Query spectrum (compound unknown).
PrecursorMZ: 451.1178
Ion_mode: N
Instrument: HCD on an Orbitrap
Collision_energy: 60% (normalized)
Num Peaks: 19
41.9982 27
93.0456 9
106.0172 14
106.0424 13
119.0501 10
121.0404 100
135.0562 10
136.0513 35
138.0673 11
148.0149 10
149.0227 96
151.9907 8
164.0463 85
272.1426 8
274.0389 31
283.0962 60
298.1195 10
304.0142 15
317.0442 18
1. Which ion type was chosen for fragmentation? [M-H]-
2. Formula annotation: C23H21ClN4O4
3. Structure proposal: COc1ccccc1CCNC(=O)c1cn(C)c2c(=O)n(-c3ccc(Cl)cc3)c(=O)[nH]c12
